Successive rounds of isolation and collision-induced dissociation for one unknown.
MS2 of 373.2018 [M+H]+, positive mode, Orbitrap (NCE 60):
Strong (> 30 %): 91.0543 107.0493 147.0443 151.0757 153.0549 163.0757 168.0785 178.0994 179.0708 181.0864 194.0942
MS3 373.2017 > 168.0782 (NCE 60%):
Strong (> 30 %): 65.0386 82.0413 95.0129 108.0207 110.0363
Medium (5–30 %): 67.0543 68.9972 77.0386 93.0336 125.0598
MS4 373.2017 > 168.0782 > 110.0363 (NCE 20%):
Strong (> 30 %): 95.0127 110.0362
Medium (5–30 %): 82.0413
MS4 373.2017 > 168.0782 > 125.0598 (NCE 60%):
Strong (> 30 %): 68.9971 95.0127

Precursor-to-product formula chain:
C22H29O5+ -(C13H17O2)-> C9H12O3+ -(C3H6O)-> C6H6O2+
C22H29O5+ -(C13H17O2)-> C9H12O3+ -(C2H3O)-> C7H9O2+
Formula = C22H28O5
Class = Phenylpropanes
Smiles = C=CCc1ccc(OC(C)Cc2cc(OC)c(OC)c(OC)c2)c(OC)c1
